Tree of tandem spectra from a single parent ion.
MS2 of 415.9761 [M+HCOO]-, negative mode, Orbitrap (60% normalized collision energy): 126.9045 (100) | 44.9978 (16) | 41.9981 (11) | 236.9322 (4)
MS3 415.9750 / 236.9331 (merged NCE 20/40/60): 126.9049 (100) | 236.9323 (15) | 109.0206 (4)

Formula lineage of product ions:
C10H12FIN3O6-, minus C5H9NO6 gives C5H3FIN2-
Determine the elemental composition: C9H11FIN3O4
Compound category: Pyrimidine nucleosides / Pyrimidine 2-deoxyribonucleosides
Chemical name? Fiacitabine
Any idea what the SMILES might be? Nc1nc(=O)n(C2OC(CO)C(O)C2F)cc1I
